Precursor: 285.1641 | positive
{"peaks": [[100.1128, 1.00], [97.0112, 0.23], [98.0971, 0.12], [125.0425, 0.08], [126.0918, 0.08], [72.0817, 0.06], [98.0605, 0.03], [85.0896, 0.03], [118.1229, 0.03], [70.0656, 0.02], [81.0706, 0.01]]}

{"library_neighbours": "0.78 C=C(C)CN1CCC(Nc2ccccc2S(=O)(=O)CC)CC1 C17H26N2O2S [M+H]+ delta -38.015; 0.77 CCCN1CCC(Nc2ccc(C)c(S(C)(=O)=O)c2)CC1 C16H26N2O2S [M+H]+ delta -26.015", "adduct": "[M+H]+", "candidate_formulas": "C14H24N2O2S (+3.4 ppm), C11H23ClF2N4 (-3.9 ppm), C15H25O3P (+9.5 ppm); 19 CHNOPSFCl formulas within 10 ppm", "formula": "C14H24N2O2S", "precursor_ion": "C14H25N2O2S+", "fragments": "100.1128 C6H14N+, 98.0971 C6H12N+, 97.0112 C5H5S+", "smiles": "CCN(CC(C)(C)O)C(=O)NC(C)Cc1ccsc1", "instrument": "Bruker timsTOF Pro 2", "collision_energy": "40 eV", "ccs": "164.6"}
